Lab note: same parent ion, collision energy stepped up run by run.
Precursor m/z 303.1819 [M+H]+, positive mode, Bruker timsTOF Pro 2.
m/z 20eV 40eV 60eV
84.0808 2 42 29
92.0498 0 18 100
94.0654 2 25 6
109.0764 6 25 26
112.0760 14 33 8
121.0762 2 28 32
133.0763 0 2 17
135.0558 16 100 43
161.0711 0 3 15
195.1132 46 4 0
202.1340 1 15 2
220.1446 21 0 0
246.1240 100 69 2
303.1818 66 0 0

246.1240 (C13H16N3O2+) rules the low-energy spectrum, and 92.0498 (C6H6N+) rules the high-energy one.
Q: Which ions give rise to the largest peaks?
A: 246.1240 C13H16N3O2+; 220.1446 C12H18N3O+; 202.1340 C12H16N3+; 195.1132 C10H15N2O2+; 161.0711 C9H9N2O+; 135.0558 C7H7N2O+; 133.0763 C8H9N2+; 121.0762 C7H9N2+
Q: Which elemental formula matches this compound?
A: C16H22N4O2
Q: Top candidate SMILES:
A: Cc1ccc(NC(=O)C2CCCN(C(=O)NC3CC3)C2)nc1
